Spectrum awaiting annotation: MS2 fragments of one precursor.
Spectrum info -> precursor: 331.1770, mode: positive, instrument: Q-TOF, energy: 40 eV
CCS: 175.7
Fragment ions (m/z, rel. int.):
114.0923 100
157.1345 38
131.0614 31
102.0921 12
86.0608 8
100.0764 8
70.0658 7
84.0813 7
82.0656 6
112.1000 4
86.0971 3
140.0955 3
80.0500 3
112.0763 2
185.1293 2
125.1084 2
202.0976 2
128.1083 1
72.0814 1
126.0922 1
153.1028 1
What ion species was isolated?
[M+H]+
Assigned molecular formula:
C17H22N4O3
SMILES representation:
COCCN1CCCN(Cc2nc(-c3ccccc3)no2)CC1=O
